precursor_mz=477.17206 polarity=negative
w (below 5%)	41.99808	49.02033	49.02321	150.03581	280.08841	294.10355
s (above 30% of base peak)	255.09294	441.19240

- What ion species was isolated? [M+Cl]-
- Composition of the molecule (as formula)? C23H27FN4O4
- Major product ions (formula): 441.19240 C23H26FN4O4-
- From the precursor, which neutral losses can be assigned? ClH (hydrogen chloride) to 441.19240
- Please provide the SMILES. Cc1[nH]c(C=C2C(=O)Nc3ccc(F)cc32)c(C)c1C(=O)NCC(O)CN1CCOCC1
- Instrument: Orbitrap ID-X
- Energy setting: merged NCE 15/20/60
